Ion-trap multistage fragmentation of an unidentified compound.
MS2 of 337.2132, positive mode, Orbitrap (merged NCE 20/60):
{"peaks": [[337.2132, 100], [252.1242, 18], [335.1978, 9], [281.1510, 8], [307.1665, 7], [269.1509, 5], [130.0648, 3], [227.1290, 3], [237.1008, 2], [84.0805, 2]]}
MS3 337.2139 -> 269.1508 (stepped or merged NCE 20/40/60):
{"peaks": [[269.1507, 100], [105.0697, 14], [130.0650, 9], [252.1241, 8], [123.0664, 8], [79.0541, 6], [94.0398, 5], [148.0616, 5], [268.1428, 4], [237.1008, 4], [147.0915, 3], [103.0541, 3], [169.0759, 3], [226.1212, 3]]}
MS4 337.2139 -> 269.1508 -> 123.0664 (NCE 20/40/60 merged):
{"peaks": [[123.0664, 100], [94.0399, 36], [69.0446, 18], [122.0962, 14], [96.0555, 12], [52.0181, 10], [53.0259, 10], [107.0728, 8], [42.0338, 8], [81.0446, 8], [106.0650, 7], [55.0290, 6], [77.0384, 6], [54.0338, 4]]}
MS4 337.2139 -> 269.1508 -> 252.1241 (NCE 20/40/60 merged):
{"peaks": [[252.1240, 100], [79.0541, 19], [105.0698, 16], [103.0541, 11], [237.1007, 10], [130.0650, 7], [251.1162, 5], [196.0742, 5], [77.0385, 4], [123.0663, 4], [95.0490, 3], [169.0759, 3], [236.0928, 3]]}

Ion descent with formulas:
C19H25N6+ -(C5H8)-> C14H17N6+ -(H3N)-> C14H14N5+
{"adduct": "[M+H]+", "formula": "C19H24N6", "smiles": "Cc1ccc(Nc2nc(N3CCCCC3)nc3c2cnn3C)c(C)c1"}
